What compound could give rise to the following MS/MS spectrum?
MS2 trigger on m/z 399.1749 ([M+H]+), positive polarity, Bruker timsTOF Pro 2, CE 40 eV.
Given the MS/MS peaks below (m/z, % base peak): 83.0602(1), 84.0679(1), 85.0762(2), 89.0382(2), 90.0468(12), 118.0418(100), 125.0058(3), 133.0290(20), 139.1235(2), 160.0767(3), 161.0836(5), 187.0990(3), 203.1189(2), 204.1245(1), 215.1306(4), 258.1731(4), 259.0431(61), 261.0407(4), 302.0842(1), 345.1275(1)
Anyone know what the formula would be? C22H26N2O3S. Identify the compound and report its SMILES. O=C(c1ccc(CS(=O)(=O)c2ccccc2)cc1)N1CCN(CC2CC2)CC1.
